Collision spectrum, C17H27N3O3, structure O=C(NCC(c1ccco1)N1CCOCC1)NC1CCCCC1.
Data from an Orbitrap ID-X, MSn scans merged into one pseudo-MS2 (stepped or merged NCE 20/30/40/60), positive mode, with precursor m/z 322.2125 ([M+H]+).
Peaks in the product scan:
Peak,mz,RA
1,55.0542,176
2,65.0385,175
3,67.0416,366
4,67.0541,316
5,80.0494,125
6,82.0651,517
7,110.0600,1000
8,235.1439,337
